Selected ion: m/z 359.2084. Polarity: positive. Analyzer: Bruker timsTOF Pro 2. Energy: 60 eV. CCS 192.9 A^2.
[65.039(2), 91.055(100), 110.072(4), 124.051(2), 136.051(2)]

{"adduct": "[M+H]+", "formula": "C19H26N4O3", "diagnostic_ions": "91.055 = benzyl/tropylium", "groups": "alcohol, urea, benzene ring, pyrazole", "smiles": "Cc1cc(NC(=O)NCC2(CO)CCOCC2)n(Cc2ccccc2)n1"}
